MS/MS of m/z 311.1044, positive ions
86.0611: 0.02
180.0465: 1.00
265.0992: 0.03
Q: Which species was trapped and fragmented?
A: [M+H]+
Q: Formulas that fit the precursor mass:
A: C14H15FN2O5 (+2.0 ppm), C12H17F3N2O2S (+2.7 ppm), C11H19ClF4O3 (+4.0 ppm), C13H18F3O3P (+8.2 ppm); 54 CHNOPSFCl formulas within 10 ppm
Q: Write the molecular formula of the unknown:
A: C14H15FN2O5
Q: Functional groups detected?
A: carboxylic acid, amide, benzene ring, morpholine, aryl fluoride
Q: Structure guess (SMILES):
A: O=C(O)C1COCCN1C(=O)c1ccc(F)c(NC(C)=O)c1
Q: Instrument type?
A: Bruker timsTOF Pro 2
Q: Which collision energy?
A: 20 eV
Q: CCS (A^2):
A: 168.0
